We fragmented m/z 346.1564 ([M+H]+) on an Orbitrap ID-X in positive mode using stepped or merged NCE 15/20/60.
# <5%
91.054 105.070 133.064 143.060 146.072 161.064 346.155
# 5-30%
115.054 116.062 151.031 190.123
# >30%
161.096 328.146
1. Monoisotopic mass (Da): 345.1496
2. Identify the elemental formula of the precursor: C20H25ClNO2+
3. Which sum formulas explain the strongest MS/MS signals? 328.146 C20H23ClNO+, 161.096 C11H13O+, 151.031 C9H8Cl+, 116.062 C9H8+, 115.054 C9H7+
4. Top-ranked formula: C20H24ClNO2
5. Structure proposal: CC(C)(C)c1ccc(C(=O)NCCC(O)c2cccc(Cl)c2)cc1
